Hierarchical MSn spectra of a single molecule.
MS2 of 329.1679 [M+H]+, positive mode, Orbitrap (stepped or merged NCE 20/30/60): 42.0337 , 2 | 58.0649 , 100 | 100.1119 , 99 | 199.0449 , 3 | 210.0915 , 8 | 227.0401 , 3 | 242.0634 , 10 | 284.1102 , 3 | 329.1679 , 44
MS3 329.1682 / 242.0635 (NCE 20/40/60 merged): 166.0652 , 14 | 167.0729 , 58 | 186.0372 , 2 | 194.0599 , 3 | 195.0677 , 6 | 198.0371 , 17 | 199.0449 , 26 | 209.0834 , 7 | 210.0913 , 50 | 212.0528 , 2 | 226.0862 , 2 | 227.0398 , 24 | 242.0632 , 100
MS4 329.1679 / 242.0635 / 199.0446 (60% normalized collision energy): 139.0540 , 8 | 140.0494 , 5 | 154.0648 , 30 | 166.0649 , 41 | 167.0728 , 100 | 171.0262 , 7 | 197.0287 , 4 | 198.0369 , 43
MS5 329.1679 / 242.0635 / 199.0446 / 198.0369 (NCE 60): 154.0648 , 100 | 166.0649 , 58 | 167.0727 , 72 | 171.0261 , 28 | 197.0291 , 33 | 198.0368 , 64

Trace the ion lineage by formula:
C19H25N2OS+, minus C5H13N gives C14H12NOS+, minus C2H3O gives C12H9NS+, minus H gives C12H8NS+
Proposed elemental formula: C19H24N2OS. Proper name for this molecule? Levomepromazine. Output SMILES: COc1ccc2c(c1)N(CC(C)CN(C)C)c1ccccc1S2.
